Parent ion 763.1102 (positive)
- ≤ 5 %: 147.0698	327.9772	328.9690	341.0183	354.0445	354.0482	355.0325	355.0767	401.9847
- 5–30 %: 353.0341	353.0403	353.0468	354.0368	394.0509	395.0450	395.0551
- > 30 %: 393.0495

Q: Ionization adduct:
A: [2M+Na]+
Q: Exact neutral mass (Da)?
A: 370.0599
Q: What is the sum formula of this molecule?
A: C16H13F3N2O3S
Q: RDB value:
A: 10
Q: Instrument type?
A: Bruker timsTOF Pro 2
Q: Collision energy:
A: 60 eV
Q: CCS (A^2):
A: 251.6
